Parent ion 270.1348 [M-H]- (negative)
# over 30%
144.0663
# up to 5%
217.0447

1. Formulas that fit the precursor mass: C9H17F4N5 (+0.3 ppm), C13H21NO5 (+0.4 ppm), C14H22FNOS (+5.4 ppm), C6H19ClFN9 (-5.6 ppm), C17H21NS (+9.6 ppm); 13 CHNOPSFCl formulas within 10 ppm
2. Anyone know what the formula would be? C13H21NO5
3. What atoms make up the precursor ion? C13H20NO5-
4. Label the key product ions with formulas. 144.0663 C6H10NO3-
5. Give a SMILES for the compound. CC1CN(C(=O)CC2CCCCO2)CC(C(=O)O)O1
6. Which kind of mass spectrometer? Bruker timsTOF Pro 2
7. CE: 60 eV
8. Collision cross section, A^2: 163.3
